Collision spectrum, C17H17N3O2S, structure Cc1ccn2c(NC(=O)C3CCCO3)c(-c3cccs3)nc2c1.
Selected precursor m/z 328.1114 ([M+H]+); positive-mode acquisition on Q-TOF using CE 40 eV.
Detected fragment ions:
dominant, above 30% of base peak: 203.064	229.067	230.075 [C12H12N3S+]	256.054 [C13H10N3OS+]	300.117 [C16H18N3OS+]. intermediate, 5-30%: 71.049 [C4H7O+]	92.050	93.057	119.061	201.048 [C11H9N2S+]	214.056 [C12H10N2S+]	215.061	222.103	228.059 [C12H10N3S+]	232.072	258.058	328.111 [C17H18N3O2S+]. minor, below 5%: 122.006	146.071 [C8H8N3+].
Ion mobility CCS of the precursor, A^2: 175.3
